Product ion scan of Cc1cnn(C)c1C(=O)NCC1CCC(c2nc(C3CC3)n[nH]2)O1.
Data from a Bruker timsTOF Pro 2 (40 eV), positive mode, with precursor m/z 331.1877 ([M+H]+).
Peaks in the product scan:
productMz: 123.056; int: 100; annotation: C6H7N2O+
productMz: 174.104; int: 25; annotation: C10H12N3+
productMz: 192.114; int: 8; annotation: C10H14N3O+
productMz: 148.088; int: 5; annotation: C8H10N3+
productMz: 162.104; int: 4; annotation: C9H12N3+
productMz: 138.067; int: 3; annotation: C6H8N3O+
productMz: 136.088; int: 3; annotation: C7H10N3+
productMz: 97.077; int: 3; annotation: C5H9N2+
productMz: 150.103; int: 3; annotation: C8H12N3+
